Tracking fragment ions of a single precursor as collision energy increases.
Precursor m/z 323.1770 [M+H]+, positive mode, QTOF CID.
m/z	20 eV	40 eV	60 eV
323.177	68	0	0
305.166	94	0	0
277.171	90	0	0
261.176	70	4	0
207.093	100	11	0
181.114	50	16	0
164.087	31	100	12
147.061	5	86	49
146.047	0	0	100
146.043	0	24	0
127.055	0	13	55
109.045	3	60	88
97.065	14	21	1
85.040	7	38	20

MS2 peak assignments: 305.166 C17H22FN2O2+, 277.171 C16H22FN2O+, 261.176 C16H22FN2+, 207.093 C11H12FN2O+, 181.114 C10H14FN2+, 164.087 C10H11FN+, 147.061 C10H8F+, 127.055 C10H7+
Based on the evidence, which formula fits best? C17H23FN2O3
Proposed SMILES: CCC(CC)(C(=O)O)C(=O)N1CC(N)C(c2cccc(F)c2)C1
Proper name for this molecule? rac-2-[(3R,4S)-3-amino-4-(3-fluorophenyl)pyrrolidine-1-carbonyl]-2-ethylbutanoic acid
